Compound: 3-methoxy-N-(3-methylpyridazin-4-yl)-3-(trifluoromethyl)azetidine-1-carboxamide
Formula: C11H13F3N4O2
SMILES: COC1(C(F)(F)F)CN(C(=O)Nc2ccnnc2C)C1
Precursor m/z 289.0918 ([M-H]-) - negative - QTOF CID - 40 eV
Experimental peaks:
(75.005,13)
(95.012,8)
(99.013,16)
(102.017,4)
(108.056,15)
(122.022,16)
(133.052,37)
(134.036,100)
(136.051,9)
(142.042,3)
(163.063,37)
(289.091,6)
